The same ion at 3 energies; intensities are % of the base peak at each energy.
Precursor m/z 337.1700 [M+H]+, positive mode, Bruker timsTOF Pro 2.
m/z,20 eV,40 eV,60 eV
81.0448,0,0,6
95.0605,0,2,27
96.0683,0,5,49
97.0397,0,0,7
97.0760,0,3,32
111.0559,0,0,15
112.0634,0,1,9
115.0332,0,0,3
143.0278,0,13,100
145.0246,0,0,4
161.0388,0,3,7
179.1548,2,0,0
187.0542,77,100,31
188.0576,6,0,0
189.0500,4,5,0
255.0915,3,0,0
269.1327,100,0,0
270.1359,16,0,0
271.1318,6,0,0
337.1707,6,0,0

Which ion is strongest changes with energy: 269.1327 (C13H21N2O2S+) at the low end, 143.0278 (C5H7N2OS+) at the high end.
Q: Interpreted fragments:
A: 269.1327 C13H21N2O2S+; 143.0278 C5H7N2OS+; 97.0760 C5H9N2+; 96.0683 C5H8N2+; 95.0605 C5H7N2+
Q: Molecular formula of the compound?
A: C16H24N4O2S
Q: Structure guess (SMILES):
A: Cc1nc(S(=O)(=O)CCn2cccn2)n(C2CCCCC2)c1C
Q: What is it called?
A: 1-cyclohexyl-4,5-dimethyl-2-[2-(1H-pyrazol-1-yl)ethanesulfonyl]-1H-imidazole
